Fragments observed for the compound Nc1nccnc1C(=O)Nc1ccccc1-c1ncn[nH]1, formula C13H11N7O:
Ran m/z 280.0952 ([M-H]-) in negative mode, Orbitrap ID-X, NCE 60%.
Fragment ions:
Mass & rel_int & Ion \\
41.0140 & 0.11 &  \\
67.0296 & 0.06 &  \\
94.0405 & 0.11 & C4H4N3- \\
117.0452 & 0.84 &  \\
142.0403 & 0.04 & C8H4N3- \\
144.0309 & 0.29 &  \\
157.0406 & 0.03 &  \\
159.0668 & 1.00 & C8H7N4- \\
185.0458 & 0.14 & C9H5N4O- \\
220.0625 & 0.05 &  \\
